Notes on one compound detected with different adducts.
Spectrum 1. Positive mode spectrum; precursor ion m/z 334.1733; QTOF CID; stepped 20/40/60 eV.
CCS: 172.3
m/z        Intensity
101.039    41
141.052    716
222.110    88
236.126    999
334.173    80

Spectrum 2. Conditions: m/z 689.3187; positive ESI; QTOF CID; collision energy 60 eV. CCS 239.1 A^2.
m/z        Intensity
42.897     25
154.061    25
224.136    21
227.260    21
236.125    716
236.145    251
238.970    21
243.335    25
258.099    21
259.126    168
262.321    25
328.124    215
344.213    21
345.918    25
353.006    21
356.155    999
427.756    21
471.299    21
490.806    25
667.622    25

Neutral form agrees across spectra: 333.1660 from 334.1733 as [M+H]+, 333.1647 from 689.3187 as [2M+Na]+.
1. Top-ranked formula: C18H21F2N3O
2. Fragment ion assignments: from the [2M+Na]+ precursor, 356.155 C18H21F2N3NaO+, 328.124 C16H17F2N3NaO+
3. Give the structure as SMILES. n1nc(C23CCC2CCN3Cc2c(F)ccc(C)c2F)oc1CC
